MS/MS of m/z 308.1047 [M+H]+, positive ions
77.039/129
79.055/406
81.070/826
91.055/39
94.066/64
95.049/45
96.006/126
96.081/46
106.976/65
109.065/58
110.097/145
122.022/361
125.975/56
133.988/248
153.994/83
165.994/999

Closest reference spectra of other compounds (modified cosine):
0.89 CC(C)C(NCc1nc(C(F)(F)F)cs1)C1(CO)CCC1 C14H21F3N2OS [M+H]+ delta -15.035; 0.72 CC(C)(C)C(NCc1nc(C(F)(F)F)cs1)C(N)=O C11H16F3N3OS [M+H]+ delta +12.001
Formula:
C12H16F3N3OS
Q: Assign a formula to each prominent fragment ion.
165.994 C5H3F3NS+, 133.988 C4H2F2NS+, 110.097 C7H12N+, 81.070 C6H9+, 79.055 C6H7+
Structure, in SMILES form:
NC(=O)C1CCCCC1NCc1nc(C(F)(F)F)cs1
Instrument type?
Bruker timsTOF Pro 2
CE:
60 eV
Collision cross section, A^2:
165.7
